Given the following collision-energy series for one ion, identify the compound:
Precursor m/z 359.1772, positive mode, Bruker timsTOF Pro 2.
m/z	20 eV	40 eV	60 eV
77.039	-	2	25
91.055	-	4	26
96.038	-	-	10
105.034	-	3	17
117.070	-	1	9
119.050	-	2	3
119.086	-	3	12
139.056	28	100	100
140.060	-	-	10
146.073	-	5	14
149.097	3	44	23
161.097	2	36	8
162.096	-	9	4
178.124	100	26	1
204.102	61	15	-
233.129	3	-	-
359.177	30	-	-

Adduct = [M+H]+
Fragments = 139.056 C8H8FO+, 77.039 C6H5+
Formula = C20H23FN2O3
Smiles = COc1ccc2c(c1)CCN(C(=O)NCc1ccc(OC)c(F)c1)CC2
